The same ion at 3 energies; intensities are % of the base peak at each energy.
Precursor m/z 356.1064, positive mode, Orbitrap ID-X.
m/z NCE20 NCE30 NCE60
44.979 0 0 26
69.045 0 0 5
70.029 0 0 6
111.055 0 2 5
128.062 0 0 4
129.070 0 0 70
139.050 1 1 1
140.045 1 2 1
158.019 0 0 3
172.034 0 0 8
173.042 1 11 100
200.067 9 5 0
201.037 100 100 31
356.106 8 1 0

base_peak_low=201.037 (C12H9OS+); base_peak_high=173.042 (C11H9S+)
adduct: [M+H]+
fragments: 201.037 C12H9OS+, 173.042 C11H9S+
formula: C18H17N3O3S
smiles: Cc1ccc(-c2ccsc2C(=O)N2CCN3C(=O)NC(=O)C3C2)cc1
